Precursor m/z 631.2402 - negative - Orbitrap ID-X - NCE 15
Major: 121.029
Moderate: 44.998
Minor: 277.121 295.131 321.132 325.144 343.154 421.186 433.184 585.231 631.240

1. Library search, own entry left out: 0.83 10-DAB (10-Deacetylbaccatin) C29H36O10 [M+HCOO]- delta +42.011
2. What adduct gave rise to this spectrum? [M+HCOO]-
3. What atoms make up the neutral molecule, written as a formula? C31H38O11
4. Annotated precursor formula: C32H39O13-
5. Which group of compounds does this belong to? Lipids and lipid-like molecules > Prenol lipids > Diterpenoids
6. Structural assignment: O=C(C)OC1C(=O)C2(C)C(O)CC3OCC3(OC(C)=O)C2C(OC(=O)c2ccccc2)C2(O)CC(O)C(C)=C1C2(C)C
7. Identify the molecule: Baccatin III
